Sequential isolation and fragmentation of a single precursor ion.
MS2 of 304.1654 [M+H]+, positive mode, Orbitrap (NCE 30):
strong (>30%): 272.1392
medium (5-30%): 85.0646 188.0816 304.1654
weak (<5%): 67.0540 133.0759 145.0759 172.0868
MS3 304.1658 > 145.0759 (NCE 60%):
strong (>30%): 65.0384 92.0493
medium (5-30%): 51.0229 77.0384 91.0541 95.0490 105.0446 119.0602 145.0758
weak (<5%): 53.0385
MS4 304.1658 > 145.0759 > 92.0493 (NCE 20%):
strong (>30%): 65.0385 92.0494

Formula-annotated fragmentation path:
C16H22N3O3+ -(C7H13NO3)-> C9H9N2+ -(C3H3N)-> C6H6N+
Question: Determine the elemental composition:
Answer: C16H21N3O3
Question: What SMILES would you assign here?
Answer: COCc1nc2ccccc2n1CC(=O)NCC1CCCO1
